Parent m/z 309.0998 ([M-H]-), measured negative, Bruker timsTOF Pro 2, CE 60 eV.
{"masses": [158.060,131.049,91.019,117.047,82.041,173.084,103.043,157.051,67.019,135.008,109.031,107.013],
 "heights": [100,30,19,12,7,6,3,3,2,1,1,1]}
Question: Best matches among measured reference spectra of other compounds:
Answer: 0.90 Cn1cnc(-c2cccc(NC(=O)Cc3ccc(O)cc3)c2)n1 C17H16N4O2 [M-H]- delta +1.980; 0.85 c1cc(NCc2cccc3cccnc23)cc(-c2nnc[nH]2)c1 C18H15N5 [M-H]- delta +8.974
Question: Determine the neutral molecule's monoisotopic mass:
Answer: 310.1066
Question: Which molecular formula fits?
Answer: C16H14N4O3
Question: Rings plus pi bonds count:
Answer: 12
Question: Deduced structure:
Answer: Cn1cnc(-c2cccc(NC(=O)c3ccc(O)cc3O)c2)n1
